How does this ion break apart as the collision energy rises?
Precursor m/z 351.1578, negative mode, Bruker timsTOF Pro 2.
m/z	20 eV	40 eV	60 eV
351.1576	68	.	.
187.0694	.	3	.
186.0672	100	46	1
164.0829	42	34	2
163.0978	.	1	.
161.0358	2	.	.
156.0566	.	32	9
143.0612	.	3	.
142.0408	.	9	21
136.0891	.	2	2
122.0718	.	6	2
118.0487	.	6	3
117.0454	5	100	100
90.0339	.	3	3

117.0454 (C7H5N2-) becomes the base peak at high energy, while 186.0672 (C10H8N3O-) holds that role at low energy.
1. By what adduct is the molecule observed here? [M-H]-
2. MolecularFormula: C18H20N6O2
3. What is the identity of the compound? 4-[4-(1H-indazole-3-carbonyl)morpholin-2-yl]-N,N-dimethylpyrimidin-2-amine
4. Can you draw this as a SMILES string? CN(C)c1nccc(C2CN(C(=O)c3n[nH]c4ccccc34)CCO2)n1
